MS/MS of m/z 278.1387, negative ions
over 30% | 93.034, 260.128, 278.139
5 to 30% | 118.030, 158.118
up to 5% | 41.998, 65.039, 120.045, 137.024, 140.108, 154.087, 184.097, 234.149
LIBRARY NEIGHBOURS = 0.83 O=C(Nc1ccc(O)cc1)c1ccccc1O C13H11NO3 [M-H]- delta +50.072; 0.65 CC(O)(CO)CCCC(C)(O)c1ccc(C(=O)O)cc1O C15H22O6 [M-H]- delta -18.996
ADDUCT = [M-H]-
CANDIDATE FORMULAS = C9H22N5O3P (-0.2 ppm), C16H22FNS (+1.0 ppm), C15H21NO4 (-3.9 ppm); 7 CHNOPSFCl formulas within 5 ppm
FORMULA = C15H21NO4
SMILES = O=C(O)CCCCCCCNC(=O)c1ccccc1O
NAME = Salcaprozic acid
INSTRUMENT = Orbitrap ID-X
COLLISION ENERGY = merged NCE 20/30/45/60
